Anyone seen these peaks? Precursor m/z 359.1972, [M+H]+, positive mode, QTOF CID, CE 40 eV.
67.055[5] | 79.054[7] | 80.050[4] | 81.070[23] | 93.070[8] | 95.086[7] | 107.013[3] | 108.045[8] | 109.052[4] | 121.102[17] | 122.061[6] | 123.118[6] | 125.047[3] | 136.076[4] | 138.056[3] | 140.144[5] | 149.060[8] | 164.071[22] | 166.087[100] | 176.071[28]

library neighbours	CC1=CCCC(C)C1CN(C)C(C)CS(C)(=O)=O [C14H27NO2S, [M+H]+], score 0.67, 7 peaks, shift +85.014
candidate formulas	C20H26N2O4 (+1.9 ppm), C13H23FN8O3 (+6.2 ppm), C14H31ClN2O6 (+8.0 ppm), C17H27F5O2 (-8.9 ppm); 55 CHNOPSFCl formulas within 10 ppm
formula	C20H26N2O4
groups	amide; benzene ring
smiles	O=C(NCCC1CC2CCC1C2)C(=O)Nc1ccc2c(c1)OCCCO2
